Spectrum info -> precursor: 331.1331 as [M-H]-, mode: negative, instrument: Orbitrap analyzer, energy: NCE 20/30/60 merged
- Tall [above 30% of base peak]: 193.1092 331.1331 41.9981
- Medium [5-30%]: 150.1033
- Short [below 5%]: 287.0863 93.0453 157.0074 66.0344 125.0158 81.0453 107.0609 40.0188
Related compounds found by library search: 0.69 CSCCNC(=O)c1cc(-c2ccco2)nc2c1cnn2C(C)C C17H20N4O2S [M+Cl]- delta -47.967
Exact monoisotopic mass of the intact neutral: 332.1404
What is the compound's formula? C17H21ClN4O
Functional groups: amide, tertiary amine, benzene ring, pyrrolidine, pyrazole, aryl chloride
Output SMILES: CN1CCCC1c1cc(C(=O)NCCc2ccc(Cl)cc2)n[nH]1
